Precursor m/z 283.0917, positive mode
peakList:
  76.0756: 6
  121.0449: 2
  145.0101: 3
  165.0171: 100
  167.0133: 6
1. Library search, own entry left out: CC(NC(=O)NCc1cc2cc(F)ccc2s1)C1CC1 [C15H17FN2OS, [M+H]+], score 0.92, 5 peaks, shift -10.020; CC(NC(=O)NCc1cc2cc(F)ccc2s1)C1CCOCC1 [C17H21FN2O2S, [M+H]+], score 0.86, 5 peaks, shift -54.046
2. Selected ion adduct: [M+H]+
3. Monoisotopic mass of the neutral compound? 282.0838
4. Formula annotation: C13H15FN2O2S
5. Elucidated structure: CC(O)CNC(=O)NCc1cc2cc(F)ccc2s1
6. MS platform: Bruker timsTOF Pro 2
7. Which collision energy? 40 eV
8. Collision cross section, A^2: 163.6
